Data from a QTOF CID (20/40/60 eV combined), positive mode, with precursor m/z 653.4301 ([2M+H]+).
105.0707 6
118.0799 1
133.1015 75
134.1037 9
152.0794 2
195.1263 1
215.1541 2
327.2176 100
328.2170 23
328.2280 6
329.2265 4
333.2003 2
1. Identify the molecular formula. C19H26N4O
2. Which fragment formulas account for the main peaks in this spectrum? 327.2176 C19H27N4O+, 133.1015 C10H13+, 105.0707 C8H9+
3. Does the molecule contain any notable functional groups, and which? amide, tertiary amine, benzene ring, piperazine, pyrazole
4. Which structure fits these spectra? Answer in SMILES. c1n[nH]c(C)c1C(=O)N1CCN(Cc2ccc(C(C)C)cc2)CC1
